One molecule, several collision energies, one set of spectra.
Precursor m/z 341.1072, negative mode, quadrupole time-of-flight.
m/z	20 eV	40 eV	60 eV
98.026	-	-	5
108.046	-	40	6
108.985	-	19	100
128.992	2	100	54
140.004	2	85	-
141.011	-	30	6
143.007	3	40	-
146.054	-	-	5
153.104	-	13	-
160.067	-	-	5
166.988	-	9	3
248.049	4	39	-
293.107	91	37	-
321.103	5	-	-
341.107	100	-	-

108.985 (C6H2Cl-) becomes the base peak at high energy, while 341.107 (C16H19ClFN2O3-) holds that role at low energy.
Adduct: [M-H]-
Fragments: 293.107 C15H18ClN2O2-, 153.104 C8H13N2O-, 143.007 C7H5ClF-, 128.992 C6H3ClF-, 108.985 C6H2Cl-, 108.046 C6H6NO-
Formula: C16H20ClFN2O3
Smiles: CN(C)C(=O)C1CCC(C(=O)O)N(Cc2ccc(Cl)cc2F)C1
